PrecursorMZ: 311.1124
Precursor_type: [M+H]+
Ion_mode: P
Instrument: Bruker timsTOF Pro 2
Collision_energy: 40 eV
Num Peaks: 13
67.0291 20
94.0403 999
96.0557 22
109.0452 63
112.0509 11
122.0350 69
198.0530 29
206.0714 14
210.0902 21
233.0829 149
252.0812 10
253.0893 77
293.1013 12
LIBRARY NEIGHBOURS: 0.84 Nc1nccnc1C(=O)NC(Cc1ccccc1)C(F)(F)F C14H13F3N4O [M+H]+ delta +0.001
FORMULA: C14H13F3N4O
FRAGMENTS: 122.0350 C5H4N3O+, 94.0403 C4H4N3+
SMILES: O=C(Nc1ccccc1CCC(F)(F)F)c1nccnc1N
NAME: 3-amino-N-[2-(3,3,3-trifluoropropyl)phenyl]pyrazine-2-carboxamide
